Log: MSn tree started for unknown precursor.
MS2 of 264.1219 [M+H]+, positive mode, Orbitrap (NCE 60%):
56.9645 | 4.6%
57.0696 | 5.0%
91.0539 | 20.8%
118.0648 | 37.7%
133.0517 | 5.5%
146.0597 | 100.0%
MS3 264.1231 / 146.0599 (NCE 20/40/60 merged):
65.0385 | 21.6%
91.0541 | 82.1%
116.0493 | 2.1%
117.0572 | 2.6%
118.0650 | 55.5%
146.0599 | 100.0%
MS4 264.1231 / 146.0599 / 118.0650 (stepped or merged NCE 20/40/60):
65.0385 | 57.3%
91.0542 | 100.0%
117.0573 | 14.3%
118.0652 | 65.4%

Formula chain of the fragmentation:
C14H18NO4+, minus C5H10O3 gives C9H8NO+, minus CO gives C8H8N+
Q: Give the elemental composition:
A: C14H17NO4
Q: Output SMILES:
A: CC(C)(C)OC(=O)N1CCc2cccc(C(=O)O)c21
